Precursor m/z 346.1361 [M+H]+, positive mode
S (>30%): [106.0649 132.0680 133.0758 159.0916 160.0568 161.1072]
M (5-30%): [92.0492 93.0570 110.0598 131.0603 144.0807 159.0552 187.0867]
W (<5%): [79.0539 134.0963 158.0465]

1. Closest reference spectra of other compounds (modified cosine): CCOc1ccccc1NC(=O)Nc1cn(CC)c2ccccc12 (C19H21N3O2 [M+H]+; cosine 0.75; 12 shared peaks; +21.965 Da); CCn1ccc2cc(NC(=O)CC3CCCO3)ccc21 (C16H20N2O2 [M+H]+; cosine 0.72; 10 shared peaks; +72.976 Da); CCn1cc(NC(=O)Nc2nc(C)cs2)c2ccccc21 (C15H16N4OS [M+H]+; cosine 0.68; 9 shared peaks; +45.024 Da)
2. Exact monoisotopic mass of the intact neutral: 345.1289
3. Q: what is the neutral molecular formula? C18H17F2N3O2
4. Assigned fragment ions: 161.1072 C10H13N2+, 160.0568 C7H8F2NO+, 159.0916 C10H11N2+, 133.0758 C8H9N2+, 132.0680 C8H8N2+
5. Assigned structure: CCn1cc(NC(=O)Nc2ccc(OC(F)F)cc2)c2ccccc21
6. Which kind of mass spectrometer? Orbitrap ID-X
7. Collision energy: NCE 60
